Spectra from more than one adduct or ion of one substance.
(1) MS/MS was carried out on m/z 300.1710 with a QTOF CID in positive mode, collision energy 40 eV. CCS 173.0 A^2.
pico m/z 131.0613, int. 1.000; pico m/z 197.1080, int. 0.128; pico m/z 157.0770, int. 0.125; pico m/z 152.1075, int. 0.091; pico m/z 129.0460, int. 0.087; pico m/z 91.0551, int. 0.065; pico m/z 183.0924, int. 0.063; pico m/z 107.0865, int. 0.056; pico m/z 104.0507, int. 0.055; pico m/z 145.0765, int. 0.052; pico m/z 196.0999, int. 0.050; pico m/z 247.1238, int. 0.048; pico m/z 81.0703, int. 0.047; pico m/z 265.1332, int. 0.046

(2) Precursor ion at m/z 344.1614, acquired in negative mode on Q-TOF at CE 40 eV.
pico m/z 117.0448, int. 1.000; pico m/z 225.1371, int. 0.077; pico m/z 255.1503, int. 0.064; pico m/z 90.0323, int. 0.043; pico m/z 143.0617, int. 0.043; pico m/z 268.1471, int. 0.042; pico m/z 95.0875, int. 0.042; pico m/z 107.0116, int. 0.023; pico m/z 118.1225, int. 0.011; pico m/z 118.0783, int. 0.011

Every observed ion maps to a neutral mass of 299.1637 from 300.1710 as [M+H]+; 299.1632 from 344.1614 as [M+HCOO]-.
Top-ranked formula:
C17H21N3O2
Fragment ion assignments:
from the [M+HCOO]- precursor, 268.1471 C16H18N3O-; 255.1503 C16H19N2O-; 143.0617 C9H7N2-; 117.0448 C7H5N2-; 95.0875 C7H11-
Which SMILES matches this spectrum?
N#Cc1ccc(N2CCC(C3OCCC3C(N)=O)CC2)cc1
